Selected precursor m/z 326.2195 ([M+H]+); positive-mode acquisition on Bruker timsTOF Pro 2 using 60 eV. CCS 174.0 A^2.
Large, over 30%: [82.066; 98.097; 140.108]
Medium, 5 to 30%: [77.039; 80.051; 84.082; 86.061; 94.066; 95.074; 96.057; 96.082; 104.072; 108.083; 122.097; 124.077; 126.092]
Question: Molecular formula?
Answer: C15H27N5O3
Question: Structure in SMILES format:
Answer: CN(C)C(=O)COCC1CN(Cc2cnnn2C)CC(C)(C)O1
